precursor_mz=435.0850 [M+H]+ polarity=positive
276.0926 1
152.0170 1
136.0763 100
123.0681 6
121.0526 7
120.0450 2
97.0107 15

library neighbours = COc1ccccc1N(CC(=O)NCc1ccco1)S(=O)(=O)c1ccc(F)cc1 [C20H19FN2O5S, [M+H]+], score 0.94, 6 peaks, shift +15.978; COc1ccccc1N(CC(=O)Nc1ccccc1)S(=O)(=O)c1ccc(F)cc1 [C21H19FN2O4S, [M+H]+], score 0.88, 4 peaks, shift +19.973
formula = C20H19FN2O4S2
fragments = 123.0681 C7H9NO+, 121.0526 C7H7NO+, 97.0107 C5H5S+
smiles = COc1ccccc1N(CC(=O)NCc1cccs1)S(=O)(=O)c1ccc(F)cc1
instrument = Bruker timsTOF Pro 2
collision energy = 40 eV
ccs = 196.0
